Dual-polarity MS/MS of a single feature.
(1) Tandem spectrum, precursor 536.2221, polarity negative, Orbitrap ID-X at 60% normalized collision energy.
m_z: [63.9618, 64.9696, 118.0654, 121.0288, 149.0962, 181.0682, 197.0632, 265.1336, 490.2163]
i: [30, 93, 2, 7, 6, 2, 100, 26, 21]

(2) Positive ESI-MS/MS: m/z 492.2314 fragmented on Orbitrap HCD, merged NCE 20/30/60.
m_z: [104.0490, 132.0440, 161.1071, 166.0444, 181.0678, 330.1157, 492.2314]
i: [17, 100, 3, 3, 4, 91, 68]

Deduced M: 491.2239 from 536.2221 as [M+HCOO]-, 491.2241 from 492.2314 as [M+H]+.
{"formula": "C28H33N3O3S", "fragments": "from the [M+HCOO]- precursor, 490.2163 C28H32N3O3S-; 265.1336 C17H17N2O-; 64.9696 HO2S-; 63.9618 O2S-", "smiles": "C(=O)(c1ccc(CNS(=O)(=O)c2ccc(C(C)(C)C)cc2)cc1)N1CCN(c2ccccc2)CC1"}
